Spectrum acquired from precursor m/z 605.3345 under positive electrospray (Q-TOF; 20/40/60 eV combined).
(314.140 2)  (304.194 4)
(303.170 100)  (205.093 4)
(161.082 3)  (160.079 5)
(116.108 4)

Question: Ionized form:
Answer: [2M+H]+
Question: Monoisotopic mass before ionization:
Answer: 302.1630
Question: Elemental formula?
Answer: C17H22N2O3
Question: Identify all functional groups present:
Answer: amide; lactam; benzene ring
Question: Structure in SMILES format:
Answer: CC(NC(=O)C1CC(=O)N(C)c2ccccc21)C1CCCO1
